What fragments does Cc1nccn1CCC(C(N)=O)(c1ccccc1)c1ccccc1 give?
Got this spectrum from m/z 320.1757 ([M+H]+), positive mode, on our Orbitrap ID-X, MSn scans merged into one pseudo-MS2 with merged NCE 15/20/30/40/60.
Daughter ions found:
Medium [5-30%]: 91.054 115.054 117.070 132.044 [C8H6NO+] 210.091 [C14H12NO+] | Large [30-100%]: 104.049 [C7H6N+] 182.096 [C13H12N+] 238.122 [C16H16NO+]
